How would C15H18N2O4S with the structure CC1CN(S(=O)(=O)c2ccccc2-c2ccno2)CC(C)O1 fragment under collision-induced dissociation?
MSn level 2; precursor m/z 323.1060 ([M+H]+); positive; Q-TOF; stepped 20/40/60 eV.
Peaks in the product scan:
{"mz": [70.0658, 71.0735, 89.0392, 98.0970, 114.0918, 115.0996, 116.0500, 130.0867, 153.0007, 208.0069, 305.0957, 323.1064], "intensity": [0.34, 0.19, 0.26, 0.10, 0.36, 1.00, 0.15, 0.32, 0.14, 0.13, 0.27, 0.67]}
